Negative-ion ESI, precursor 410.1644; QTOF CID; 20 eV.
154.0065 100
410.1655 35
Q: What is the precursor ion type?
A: [M-H]-
Q: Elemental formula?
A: C23H26ClN3O2
Q: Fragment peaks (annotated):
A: 154.0065 C7H5ClNO-
Q: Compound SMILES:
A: c1cc(C(=O)NCCC(=O)N2CCN(CC=Cc3ccccc3)CC2)ccc1Cl
